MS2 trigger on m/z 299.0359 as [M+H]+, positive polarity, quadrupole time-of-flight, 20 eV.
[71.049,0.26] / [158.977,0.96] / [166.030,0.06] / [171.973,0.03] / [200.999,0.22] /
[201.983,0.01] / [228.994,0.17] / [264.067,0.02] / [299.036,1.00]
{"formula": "C13H12Cl2N2O2", "precursor_ion": "C13H13Cl2N2O2+", "smiles": "Clc1cccc(Cl)c1Cc1noc(C2CCCO2)n1"}
